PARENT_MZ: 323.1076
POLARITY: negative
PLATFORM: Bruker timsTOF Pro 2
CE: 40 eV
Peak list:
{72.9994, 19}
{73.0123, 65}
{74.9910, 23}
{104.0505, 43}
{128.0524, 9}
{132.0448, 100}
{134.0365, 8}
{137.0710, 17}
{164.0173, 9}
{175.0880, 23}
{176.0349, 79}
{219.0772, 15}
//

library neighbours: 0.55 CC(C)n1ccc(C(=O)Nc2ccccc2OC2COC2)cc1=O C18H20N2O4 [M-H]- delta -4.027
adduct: [M-H]-
candidate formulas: C15H20N2O4S (+1.5 ppm), C10H18ClF5N4 (+2.7 ppm), C7H16F4N6O4 (-6.3 ppm); 59 CHNOPSFCl formulas within 10 ppm
formula: C15H20N2O4S
fragments: 219.0772 C11H11N2O3-, 176.0349 C9H6NO3-, 175.0880 C10H11N2O-, 132.0448 C8H6NO-, 104.0505 C7H6N-, 74.9910 C2H3OS-, 73.0123 C3H5S-, 72.9994 C2H3NS-
groups: carboxylic acid, urea, benzene ring
smiles: CC1CN(C(=O)NCc2cccc(C(=O)O)c2)CCS(=O)C1
